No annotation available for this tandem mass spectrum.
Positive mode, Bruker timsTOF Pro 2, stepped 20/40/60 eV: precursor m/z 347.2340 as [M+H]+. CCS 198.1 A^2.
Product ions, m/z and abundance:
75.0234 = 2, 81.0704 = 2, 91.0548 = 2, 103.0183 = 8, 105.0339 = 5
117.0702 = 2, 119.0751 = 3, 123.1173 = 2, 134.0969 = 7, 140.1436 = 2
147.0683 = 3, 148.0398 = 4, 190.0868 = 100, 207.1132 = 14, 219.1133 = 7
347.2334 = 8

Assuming [M+H]+, what neutral mass results? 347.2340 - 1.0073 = 346.2267 Da.
There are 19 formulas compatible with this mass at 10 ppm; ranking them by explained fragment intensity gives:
C20H30N2O3 +3.1 ppm, 98%
C10H28F2N8O3 +4.3 ppm, 66%
C25H30O -8.5 ppm, 14%
Preferred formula C20H30N2O3 -- +3.1 ppm, RDBE 7, strongest fragment support.
Breaking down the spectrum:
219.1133 C12H15N2O2+, loss of C8H16O
207.1132 C11H15N2O2+, loss of C9H16O
190.0868 C11H12NO2+, loss of C9H19NO
134.0969 C9H12N+, loss of C11H19NO3
103.0183 C7H3O+, loss of C13H28N2O2
Result: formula C20H30N2O3, SMILES CC(C)NC(=O)c1ccc(C(=O)NCC2CCOC2C(C)(C)C)cc1
